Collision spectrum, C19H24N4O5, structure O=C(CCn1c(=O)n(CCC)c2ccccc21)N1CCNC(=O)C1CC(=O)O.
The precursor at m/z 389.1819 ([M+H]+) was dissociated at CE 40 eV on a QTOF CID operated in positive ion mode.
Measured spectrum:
147.056 6
153.067 2
177.103 5
189.103 100
231.114 9
